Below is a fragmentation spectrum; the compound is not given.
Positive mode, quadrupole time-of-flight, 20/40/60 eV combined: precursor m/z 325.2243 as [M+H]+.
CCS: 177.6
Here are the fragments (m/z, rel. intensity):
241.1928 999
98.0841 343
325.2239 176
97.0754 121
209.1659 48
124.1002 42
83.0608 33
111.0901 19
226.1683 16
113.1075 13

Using [M+H]+, the arithmetic 325.2243 - 1.0073 gives 324.2170 Da for M.
Searched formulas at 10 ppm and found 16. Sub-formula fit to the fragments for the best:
C9H28N10OS +0.6 ppm, 88%
C16H28N4O3 +2.7 ppm, 91%
C14H25FN8 -4.9 ppm, 29%
C10H29N8O2P +5.9 ppm, 90%
C9H25FN10O2 +7.5 ppm, 30%
Rather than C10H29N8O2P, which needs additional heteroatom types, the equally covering C16H28N4O3 is selected (+2.7 ppm, RDBE 5).
Assigned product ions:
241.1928 C13H25N2O2+, loss of C3H4N2O
209.1659 C12H21N2O+, loss of C4H8N2O2
124.1002 C7H12N2+, loss of C9H17N2O3
98.0841 C5H10N2+, loss of C11H19N2O3
97.0754 C5H9N2+, loss of C11H20N2O3
83.0608 C4H7N2+, loss of C12H22N2O3
Correct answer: C1CN(C)C(c2nc(C)no2)CN1CC(OC)C1CCOCC1 with formula C16H28N4O3
